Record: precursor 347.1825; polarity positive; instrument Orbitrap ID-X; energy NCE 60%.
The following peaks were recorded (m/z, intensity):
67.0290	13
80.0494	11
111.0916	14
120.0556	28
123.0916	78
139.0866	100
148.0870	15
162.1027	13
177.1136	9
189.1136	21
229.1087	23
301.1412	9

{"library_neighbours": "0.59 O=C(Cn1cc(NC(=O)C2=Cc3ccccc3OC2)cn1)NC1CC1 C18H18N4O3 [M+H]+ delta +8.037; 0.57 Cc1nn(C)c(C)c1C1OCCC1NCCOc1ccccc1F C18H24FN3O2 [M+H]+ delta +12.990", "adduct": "[M+H]+", "candidate_formulas": "C16H22N6O3 (-0.3 ppm), C24H26S (-0.9 ppm), C18H25F3O3 (-1.0 ppm), C11H25F3N6OS (-3.0 ppm), C15H26F4O4 (-4.3 ppm); 24 CHNOPSFCl formulas within 5 ppm", "formula": "C16H22N6O3", "smiles": "CCOCCn1c(-n2nc(C)c(C)c2C)nc2c1c(=O)[nH]c(=O)n2C"}
